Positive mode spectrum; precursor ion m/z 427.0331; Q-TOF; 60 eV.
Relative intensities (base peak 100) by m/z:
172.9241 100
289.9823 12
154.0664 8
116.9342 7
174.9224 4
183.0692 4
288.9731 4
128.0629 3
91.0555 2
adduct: [M+H]+
formula: C17H19BrN2O4S
smiles: CCN(CC)S(=O)(=O)c1ccc2c(c1)CCN2C(=O)c1ccc(Br)o1
